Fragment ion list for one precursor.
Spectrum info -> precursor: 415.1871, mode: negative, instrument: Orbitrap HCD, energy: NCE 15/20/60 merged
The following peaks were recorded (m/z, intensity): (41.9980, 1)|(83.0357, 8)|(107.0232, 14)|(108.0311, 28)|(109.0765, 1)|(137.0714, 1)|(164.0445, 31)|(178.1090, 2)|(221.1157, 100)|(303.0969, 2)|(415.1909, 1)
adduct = [M-H]-
neutral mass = 416.1961
precursor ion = C23H23N6O2-
fragments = 221.1157 C9H13N6O-, 164.0445 C5H4N6O-, 108.0311 C3H2N5-, 107.0232 C3HN5-
formula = C23H24N6O2
rdbe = 15
groups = amide; benzene ring
smiles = CC(C)CC(NC(=O)Cc1ccc(-c2ccccc2)cc1)c1nc(-c2ncn[nH]2)no1
